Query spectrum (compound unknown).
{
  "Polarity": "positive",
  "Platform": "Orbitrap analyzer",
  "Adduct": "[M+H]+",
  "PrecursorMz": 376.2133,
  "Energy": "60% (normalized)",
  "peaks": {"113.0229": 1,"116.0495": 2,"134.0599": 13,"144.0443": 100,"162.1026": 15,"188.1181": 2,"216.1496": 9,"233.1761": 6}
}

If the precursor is [M+H]+, then M = 376.2133 - 1.0073 = 375.2060 Da.
Candidate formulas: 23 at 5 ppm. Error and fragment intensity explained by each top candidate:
C22H25N5O +0.3 ppm, 99%
C14H27ClFN9 -0.5 ppm, 91%
C19H26FN5O2 -2.7 ppm, 99%
C20H30N3O2P -4.1 ppm, 95%
C21H30ClN3O -4.6 ppm, 95%
Parsimony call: C22H25N5O (+0.3 ppm, RDBE 13) beats C19H26FN5O2, which covers the fragments equally but needs more heteroatom kinds.
Given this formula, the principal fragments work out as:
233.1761 C13H21N4+, loss of C9H5NO
216.1496 C13H18N3+, loss of C9H8N2O
162.1026 C9H12N3+, loss of C13H14N2O
144.0443 C9H6NO+, loss of C13H20N4
Annotated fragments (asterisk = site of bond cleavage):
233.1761 *NC1CCN(c2cc3c(nn2)CCCC3)CC1
216.1496 *C1CCN(c2cc3c(nn2)CCCC3)CC1
144.0443 *C(=O)c1cccc2[nH]ccc12
The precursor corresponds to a C22H25N5O species with structure O=C(NC1CCN(c2cc3c(nn2)CCCC3)CC1)c1cccc2[nH]ccc12.
Isomers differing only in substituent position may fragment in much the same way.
